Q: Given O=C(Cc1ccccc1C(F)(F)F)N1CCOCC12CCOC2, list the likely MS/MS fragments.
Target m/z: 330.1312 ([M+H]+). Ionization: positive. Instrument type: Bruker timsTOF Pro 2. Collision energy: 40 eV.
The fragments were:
m/z: 83.0496 | i: 14 | ion: C5H7O+
m/z: 96.0815 | i: 4 | ion: C6H10N+
m/z: 114.0920 | i: 7 | ion: C6H12NO+
m/z: 116.0709 | i: 5 | ion: C5H10NO2+
m/z: 126.0918 | i: 13 | ion: C7H12NO+
m/z: 139.0353 | i: 5 | ion: C8H5F2+
m/z: 144.1022 | i: 23 | ion: C7H14NO2+
m/z: 159.0420 | i: 100 | ion: C8H6F3+
m/z: 162.0716 | i: 9
m/z: 182.0778 | i: 3 | ion: C10H10F2N+
m/z: 210.0730 | i: 4 | ion: C11H10F2NO+
m/z: 330.1318 | i: 18 | ion: C16H19F3NO3+
Ion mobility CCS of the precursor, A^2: 165.2
